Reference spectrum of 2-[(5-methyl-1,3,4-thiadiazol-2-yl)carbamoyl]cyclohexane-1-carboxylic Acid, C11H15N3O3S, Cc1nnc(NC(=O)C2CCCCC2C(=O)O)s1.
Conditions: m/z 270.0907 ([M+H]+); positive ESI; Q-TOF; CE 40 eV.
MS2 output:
{116.028, 100} [C3H6N3S+] {81.070, 82} [C6H9+] {142.008, 44} [C4H4N3OS+] {75.002, 17} {79.055, 15} [C6H7+] {99.002, 10} [C3H3N2S+] {109.065, 8} [C7H9O+].
CCS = 158.8
